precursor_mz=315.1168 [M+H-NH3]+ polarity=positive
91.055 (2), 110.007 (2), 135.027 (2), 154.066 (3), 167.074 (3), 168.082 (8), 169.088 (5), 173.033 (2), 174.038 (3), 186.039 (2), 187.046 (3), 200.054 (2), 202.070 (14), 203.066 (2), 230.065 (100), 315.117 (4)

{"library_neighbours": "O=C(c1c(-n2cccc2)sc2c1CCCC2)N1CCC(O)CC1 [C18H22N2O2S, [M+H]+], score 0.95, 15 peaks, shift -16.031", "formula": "C17H21N3O2S", "fragments": "230.065 C13H12NOS+, 202.070 C12H12NS+, 174.038 C10H8NS+", "groups": "amide; thiophene", "smiles": "CC(C(N)=O)N(C)C(=O)c1c(-n2cccc2)sc2c1CCCC2", "instrument": "Bruker timsTOF Pro 2", "collision_energy": "20/40/60 eV combined", "ccs": "169.4"}
